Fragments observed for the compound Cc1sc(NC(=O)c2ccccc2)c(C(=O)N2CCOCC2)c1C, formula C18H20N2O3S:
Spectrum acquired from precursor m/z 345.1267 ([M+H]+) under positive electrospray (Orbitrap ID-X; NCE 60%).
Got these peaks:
70.0648 3
88.0754 37
95.0488 7
105.0332 100
258.0584 3
